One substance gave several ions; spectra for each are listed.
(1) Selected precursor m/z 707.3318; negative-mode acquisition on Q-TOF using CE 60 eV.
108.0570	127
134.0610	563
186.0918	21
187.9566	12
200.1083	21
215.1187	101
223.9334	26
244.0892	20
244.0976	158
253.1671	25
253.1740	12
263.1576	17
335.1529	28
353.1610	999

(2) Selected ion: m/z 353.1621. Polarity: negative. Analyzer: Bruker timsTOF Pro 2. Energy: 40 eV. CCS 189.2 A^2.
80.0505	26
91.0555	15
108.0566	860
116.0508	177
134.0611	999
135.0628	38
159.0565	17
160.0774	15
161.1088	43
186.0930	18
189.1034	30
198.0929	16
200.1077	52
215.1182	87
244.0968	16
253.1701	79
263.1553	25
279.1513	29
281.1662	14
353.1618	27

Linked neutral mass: 354.1695 from 707.3318 as [2M-H]-, 354.1694 from 353.1621 as [M-H]-
{"formula": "C19H22N4O3", "fragments": "from the [M-H]- precursor, 200.1077 C13H14NO-; 161.1088 C10H13N2-; 134.0611 C8H8NO-; 116.0508 C8H6N-; 108.0566 C5H6N3-", "smiles": "Cc1ccc(C(=O)NC2CC(C(=O)O)CC2n2cc(C3CC3)nn2)cc1"}
